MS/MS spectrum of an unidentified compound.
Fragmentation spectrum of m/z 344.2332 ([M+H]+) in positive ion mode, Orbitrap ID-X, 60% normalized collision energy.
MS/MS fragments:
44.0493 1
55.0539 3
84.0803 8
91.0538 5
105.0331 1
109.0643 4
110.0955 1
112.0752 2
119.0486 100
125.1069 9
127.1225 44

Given [M+H]+, one obtains M = 344.2332 - 1.0073 = 343.2259 Da.
Candidate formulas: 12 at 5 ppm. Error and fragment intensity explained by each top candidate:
C20H29N3O2 -0.2 ppm, 99%
C17H30FN3O3 -3.5 ppm, 43%
C13H26FN9O +4.3 ppm, 99%
Candidate C20H29N3O2 preferred (-0.2 ppm, RDBE 8); candidates such as C13H26FN9O achieve the same coverage only with more heteroatom kinds.
Major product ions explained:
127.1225 C7H15N2+, loss of C13H15NO2
125.1069 C7H13N2+, loss of C13H17NO2
119.0486 C8H7O+, loss of C12H23N3O
109.0643 C7H9O+, loss of C13H21N3O
91.0538 C7H7+, loss of C13H23N3O2
84.0803 C5H10N+, loss of C15H20N2O2
Suggested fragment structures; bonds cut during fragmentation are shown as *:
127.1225 *N1CCN2CCCC2C1
125.1069 *N1CCN2CCCC2C1
119.0486 *C(=O)c1ccc(C)cc1
91.0538 *c1ccc(C)cc1
All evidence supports C20H29N3O2 with the connectivity Cc1ccc(C(=O)NC(C(=O)N2CCN3CCCC3C2)C(C)C)cc1.
Why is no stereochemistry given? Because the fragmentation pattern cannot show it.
